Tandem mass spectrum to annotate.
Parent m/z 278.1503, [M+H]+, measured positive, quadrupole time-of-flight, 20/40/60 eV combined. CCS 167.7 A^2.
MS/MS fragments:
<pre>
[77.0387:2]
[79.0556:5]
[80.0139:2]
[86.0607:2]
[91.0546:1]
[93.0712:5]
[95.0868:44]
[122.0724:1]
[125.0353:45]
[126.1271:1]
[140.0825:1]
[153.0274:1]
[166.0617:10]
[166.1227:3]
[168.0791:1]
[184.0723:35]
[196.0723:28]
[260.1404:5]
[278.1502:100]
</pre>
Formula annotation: C14H19N3O3
What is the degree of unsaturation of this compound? 7
Tentative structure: CN(CC1CC=CCC1)C(=O)Cn1cc(C(=O)O)cn1
